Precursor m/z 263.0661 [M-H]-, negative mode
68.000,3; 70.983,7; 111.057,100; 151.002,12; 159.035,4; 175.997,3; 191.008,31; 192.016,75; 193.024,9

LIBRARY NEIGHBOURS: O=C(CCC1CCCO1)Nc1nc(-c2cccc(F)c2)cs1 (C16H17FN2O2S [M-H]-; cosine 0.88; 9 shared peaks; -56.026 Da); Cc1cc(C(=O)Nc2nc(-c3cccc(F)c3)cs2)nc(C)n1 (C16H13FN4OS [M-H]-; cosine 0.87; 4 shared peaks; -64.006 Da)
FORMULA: C13H13FN2OS
FRAGMENTS: 193.024 C9H6FN2S-, 192.016 C9H5FN2S-, 191.008 C9H4FN2S-
GROUPS: amide; benzene ring; thiazole; aryl fluoride
SMILES: s1cc(-c2ccc(F)cc2)nc1NC(=O)C(C)C
INSTRUMENT: Bruker timsTOF Pro 2
COLLISION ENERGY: 40 eV
CCS: 161.6
